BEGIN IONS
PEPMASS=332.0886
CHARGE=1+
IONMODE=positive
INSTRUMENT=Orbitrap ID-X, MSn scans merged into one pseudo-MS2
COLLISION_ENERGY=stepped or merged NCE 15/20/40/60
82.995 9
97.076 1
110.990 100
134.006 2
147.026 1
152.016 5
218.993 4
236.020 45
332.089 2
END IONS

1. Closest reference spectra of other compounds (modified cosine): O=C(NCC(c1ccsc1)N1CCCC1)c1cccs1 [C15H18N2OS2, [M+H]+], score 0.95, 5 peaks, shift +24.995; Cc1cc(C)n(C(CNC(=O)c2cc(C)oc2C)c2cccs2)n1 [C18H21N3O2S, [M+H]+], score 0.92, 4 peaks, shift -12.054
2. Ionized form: [M+H]+
3. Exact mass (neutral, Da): 331.0813
4. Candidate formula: C16H17N3OS2
5. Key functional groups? amide; thiophene; pyrazole
6. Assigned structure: c1csc(C(CNC(=O)c2cccs2)n2nc(C)cc2C)c1
